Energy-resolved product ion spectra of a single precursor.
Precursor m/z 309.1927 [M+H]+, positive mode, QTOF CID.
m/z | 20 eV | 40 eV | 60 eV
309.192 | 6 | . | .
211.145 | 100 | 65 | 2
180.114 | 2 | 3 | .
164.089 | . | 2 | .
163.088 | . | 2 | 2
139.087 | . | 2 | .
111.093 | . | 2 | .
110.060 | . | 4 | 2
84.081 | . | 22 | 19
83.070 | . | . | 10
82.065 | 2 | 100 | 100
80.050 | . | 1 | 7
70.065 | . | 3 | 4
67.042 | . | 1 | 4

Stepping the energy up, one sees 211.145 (C11H19N2O2+) lose its lead to 82.065 (C5H8N+).
{"fragments": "211.145 C11H19N2O2+; 84.081 C5H10N+; 82.065 C5H8N+", "formula": "C15H24N4O3", "smiles": "CCc1nc(C2CCCN2CC(=O)NCC2CCOC2)no1"}
